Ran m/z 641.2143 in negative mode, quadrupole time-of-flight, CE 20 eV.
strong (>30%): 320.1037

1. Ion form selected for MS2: [2M-H]-
2. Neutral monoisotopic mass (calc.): 321.1113
3. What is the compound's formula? C18H15N3O3
4. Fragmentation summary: 320.1037 C18H14N3O3-
